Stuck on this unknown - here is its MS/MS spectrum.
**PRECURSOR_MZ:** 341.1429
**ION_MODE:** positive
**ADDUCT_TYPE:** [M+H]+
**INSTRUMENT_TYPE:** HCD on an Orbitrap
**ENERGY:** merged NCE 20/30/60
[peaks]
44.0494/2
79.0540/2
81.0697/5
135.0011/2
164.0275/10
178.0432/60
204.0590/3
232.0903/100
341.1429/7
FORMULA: C18H20N4OS
RDBE: 11
GROUPS: aniline nitrogen, pyridine, piperidine, thiophene, pyrimidine
SMILES: c1cc2ncnc(N3CCCC(COc4cccc(C)n4)C3)c2s1
